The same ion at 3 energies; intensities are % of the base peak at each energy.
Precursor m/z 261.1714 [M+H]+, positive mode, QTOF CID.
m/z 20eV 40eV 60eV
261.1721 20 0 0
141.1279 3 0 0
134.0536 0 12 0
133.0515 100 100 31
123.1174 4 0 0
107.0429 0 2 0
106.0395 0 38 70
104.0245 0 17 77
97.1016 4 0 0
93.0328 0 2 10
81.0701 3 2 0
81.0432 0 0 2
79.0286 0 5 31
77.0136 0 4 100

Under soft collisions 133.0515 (C6H5N4+) leads; under hard collisions 77.0136 (C4HN2+) leads.
FORMULA	C14H20N4O
SMILES	CC(C)(C)C1OCCC1CNc1cnc(C#N)cn1
